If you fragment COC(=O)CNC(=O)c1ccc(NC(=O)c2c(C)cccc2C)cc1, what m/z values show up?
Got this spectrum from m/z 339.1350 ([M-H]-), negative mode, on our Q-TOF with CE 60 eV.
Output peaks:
- Abundant (above 30% of base peak): 92.0511 [C6H6N-] 118.0294 [C7H4NO-] 147.0560 [C8H7N2O-] 223.1010 [C15H13NO-]
- Less abundant (5-30%): 119.0379 [C7H5NO-]
- Low abundance (below 5%): 120.0440 [C7H6NO-] 145.0393 [C8H5N2O-] 173.0337
CCS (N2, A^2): 194.0
